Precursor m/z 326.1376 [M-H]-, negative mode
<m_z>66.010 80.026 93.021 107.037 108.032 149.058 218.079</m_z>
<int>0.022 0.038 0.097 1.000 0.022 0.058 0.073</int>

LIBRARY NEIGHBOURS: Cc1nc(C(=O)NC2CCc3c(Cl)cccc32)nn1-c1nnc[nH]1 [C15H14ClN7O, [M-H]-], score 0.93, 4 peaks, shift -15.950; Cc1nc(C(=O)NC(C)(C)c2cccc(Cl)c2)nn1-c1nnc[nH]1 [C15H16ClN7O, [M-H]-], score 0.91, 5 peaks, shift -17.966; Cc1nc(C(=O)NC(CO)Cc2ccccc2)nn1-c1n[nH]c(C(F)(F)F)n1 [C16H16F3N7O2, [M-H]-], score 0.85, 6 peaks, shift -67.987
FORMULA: C15H17N7O2
PRECURSOR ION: C15H16N7O2-
SMILES: Cc1nc(C(=O)NC(CO)Cc2ccccc2)nn1-c1nnc[nH]1
INSTRUMENT: Bruker timsTOF Pro 2
COLLISION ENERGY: 60 eV
CCS: 181.0
